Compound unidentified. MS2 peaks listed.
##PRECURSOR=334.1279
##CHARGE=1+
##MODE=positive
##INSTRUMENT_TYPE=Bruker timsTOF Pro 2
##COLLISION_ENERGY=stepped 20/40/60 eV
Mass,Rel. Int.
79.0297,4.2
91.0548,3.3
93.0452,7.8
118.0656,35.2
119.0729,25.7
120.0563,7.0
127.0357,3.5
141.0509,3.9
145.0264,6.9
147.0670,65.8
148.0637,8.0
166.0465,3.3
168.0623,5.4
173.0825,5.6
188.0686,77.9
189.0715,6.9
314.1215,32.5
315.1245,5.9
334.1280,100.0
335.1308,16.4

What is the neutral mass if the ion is [M+H]+? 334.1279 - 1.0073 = 333.1206 Da.
Candidate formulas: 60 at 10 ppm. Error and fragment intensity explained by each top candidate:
C11H20N5O5P +1.3 ppm, 79%
C16H14F3N5 +1.5 ppm, 89%
C13H15F4N5O -1.9 ppm, 83%
C13H16ClN9 -3.3 ppm, 78%
C13H15N7O4 +6.2 ppm, 76%
Top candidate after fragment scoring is C16H14F3N5 at +1.5 ppm with RDBE 11.
Can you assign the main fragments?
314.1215 C16H14F2N5+, loss of hydrogen fluoride (FH)
188.0686 C9H9F3N+, loss of C7H6N4
147.0670 C7H7N4+, loss of C9H8F3N
120.0563 C6H6N3+, loss of C10H9F3N2
118.0656 C8H8N+, loss of C8H7F3N4
Hence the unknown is N#Cc1nccnc1N1CCN(c2ccc(C(F)(F)F)cc2)CC1, corresponding to C16H14F3N5.
